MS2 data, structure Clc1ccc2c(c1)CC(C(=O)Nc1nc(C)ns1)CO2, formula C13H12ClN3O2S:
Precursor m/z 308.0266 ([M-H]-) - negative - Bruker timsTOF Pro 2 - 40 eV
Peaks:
181.0062(100) C9H6ClO2-; 153.0112(73) C8H6ClO-; 114.0126(29) C3H4N3S-; 71.9904(6); 235.0279(5); 167.0266(5) C9H8ClO-; 145.0289(3) C9H5O2-
